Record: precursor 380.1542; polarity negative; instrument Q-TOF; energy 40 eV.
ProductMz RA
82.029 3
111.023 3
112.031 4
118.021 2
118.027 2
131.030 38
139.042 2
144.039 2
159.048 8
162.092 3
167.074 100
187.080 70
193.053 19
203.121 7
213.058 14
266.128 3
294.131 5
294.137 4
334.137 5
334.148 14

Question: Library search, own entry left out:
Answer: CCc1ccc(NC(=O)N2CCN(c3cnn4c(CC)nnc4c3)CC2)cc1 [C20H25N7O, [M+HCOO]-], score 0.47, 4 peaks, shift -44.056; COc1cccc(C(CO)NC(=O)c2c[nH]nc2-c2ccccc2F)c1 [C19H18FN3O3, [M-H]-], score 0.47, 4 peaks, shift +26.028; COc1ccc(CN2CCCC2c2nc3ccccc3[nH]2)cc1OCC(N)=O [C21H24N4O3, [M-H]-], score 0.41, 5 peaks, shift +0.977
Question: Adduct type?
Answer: [M+HCOO]-
Question: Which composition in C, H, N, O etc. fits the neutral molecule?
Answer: C16H19F2N5O
Question: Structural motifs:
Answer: amide; tertiary amine; benzene ring
Question: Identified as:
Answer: 2-[3-(difluoromethyl)-5H,6H,7H,8H-[1,2,4]triazolo[4,3-a]pyrazin-7-yl]-N-[(3-methylphenyl)methyl]acetamide
Question: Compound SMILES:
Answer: Cc1cccc(CNC(=O)CN2CCn3c(nnc3C(F)F)C2)c1
